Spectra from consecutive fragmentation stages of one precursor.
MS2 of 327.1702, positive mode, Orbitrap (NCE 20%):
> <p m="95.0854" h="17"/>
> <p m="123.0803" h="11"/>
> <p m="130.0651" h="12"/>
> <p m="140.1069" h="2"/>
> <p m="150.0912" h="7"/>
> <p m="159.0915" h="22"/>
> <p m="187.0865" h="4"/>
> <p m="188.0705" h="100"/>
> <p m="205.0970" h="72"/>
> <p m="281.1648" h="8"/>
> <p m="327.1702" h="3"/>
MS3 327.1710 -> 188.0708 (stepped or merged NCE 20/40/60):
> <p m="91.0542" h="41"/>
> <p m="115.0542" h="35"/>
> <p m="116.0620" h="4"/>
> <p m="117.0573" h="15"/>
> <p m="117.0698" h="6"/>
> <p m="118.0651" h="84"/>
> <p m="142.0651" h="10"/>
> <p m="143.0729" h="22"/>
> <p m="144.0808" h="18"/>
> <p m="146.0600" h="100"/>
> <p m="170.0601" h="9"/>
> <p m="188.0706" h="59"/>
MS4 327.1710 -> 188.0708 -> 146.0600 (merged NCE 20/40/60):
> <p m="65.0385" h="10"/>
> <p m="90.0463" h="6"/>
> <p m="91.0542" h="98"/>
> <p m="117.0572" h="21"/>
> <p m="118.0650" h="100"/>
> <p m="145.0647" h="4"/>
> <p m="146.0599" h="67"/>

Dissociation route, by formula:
C19H23N2O3+ -(C8H13NO)-> C11H10NO2+ -(C2H2O)-> C9H8NO+
{"adduct": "[M+H]+", "formula": "C19H22N2O3", "smiles": "c12ccccc1[nH]cc2CC(NC(=O)CC1=CCCCC1)C(=O)O"}
